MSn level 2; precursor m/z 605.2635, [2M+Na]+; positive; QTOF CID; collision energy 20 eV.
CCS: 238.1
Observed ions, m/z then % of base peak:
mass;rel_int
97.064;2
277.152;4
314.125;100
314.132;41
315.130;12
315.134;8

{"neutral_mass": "291.1383", "formula": "C15H18FN3O2", "precursor_ion": "C30H36F2N6NaO4+", "groups": "amide; alcohol; benzene ring; imidazole; aryl fluoride", "smiles": "CC(O)(C(=O)NCc1nc2cc(F)ccc2[nH]1)C1CCC1"}
